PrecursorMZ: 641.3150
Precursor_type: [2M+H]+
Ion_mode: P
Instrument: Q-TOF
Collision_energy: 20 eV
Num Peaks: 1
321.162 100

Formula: C17H21FN2O3
